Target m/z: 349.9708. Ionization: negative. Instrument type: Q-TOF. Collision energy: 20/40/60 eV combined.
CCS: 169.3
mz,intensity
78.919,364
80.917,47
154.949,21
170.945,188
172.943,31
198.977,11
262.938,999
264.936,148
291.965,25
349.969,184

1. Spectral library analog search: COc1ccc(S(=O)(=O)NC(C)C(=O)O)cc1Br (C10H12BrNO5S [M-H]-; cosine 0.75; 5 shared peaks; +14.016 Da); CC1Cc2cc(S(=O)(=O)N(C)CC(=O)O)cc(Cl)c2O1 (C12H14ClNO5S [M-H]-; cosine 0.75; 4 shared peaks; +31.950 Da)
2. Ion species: [M-H]-
3. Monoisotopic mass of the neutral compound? 350.9776
4. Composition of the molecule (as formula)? C11H14BrNO5S
5. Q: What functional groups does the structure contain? carboxylic acid; sulfonamide; benzene ring; aryl bromide
6. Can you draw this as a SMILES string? CCOc1ccc(S(=O)(=O)N(C)CC(=O)O)cc1Br
